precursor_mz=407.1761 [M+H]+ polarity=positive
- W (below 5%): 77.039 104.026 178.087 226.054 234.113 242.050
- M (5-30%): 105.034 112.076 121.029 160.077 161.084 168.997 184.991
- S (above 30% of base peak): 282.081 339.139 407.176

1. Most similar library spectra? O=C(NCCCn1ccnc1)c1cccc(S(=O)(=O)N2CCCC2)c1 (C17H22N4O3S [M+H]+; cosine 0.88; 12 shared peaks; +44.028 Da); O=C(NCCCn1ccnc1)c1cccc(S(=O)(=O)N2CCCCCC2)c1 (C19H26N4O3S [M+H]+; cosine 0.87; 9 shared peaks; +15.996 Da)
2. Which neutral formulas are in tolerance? C21H27ClF4O (+0.4 ppm), C24H26ClF3 (+3.2 ppm), C19H26N4O4S (+3.3 ppm), C16H30N4O4S2 (-5.0 ppm); 139 CHNOPSFCl formulas within 10 ppm
3. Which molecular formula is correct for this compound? C19H26N4O4S
4. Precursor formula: C19H27N4O4S+
5. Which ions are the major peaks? 339.139 C16H23N2O4S+, 282.081 C13H16NO4S+, 168.997 C7H5O3S+, 112.076 C6H10NO+, 105.034 C7H5O+
6. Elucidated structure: CC1CN(S(=O)(=O)c2cccc(C(=O)NCCCn3ccnc3)c2)CC(C)O1
7. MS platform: Bruker timsTOF Pro 2
8. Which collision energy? stepped 20/40/60 eV
9. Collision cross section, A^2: 193.6
